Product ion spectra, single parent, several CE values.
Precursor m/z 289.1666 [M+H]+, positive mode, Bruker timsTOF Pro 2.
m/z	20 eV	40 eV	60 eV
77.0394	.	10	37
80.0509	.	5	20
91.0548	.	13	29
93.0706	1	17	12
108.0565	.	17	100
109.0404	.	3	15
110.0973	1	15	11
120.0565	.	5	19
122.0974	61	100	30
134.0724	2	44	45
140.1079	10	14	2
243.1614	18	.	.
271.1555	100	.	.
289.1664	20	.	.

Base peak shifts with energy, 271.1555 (C15H19N4O+) first, then 108.0565 (C5H6N3+) at the top of the ramp.
Q: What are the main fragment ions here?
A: 271.1555 C15H19N4O+, 243.1614 C14H19N4+, 140.1079 C8H14NO+, 134.0724 C7H8N3+, 122.0974 C8H12N+, 120.0565 C6H6N3+, 110.0973 C7H12N+, 109.0404 C5H5N2O+
Q: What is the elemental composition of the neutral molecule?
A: C15H20N4O2
Q: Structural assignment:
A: c1(-c2cnn(C)c2)cc(CN2CCC(O)(C3CC3)C2)on1
